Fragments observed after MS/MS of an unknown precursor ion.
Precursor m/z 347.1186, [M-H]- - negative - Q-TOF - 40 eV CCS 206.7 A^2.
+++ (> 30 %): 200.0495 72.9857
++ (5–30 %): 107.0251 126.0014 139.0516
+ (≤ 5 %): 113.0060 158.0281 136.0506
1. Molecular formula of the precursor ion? C16H19N4O3S-
2. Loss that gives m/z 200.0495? C9H9NO
3. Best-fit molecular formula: C16H20N4O3S
4. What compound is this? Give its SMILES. COC(=O)CCCc1nnc(NC(=O)NCc2ccc(C)cc2)s1
